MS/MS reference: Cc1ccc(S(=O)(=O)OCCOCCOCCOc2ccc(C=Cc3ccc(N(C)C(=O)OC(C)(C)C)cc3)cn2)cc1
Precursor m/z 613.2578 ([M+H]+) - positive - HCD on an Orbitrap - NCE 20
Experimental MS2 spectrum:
# abundant [> 30 %]
199.0425 [C9H11O3S+], 297.1243 [C17H17N2O3+], 353.1868 [C21H25N2O3+]
# less abundant [5–30 %]
155.0160 [C7H7O2S+], 243.0691 [C11H15O4S+], 271.1085 [C15H15N2O3+], 327.1709 [C19H23N2O3+], 557.1968 [C28H33N2O8S+], 613.2600 [C32H41N2O8S+]
# low abundance [≤ 5 %]
253.1343 [C16H17N2O+]
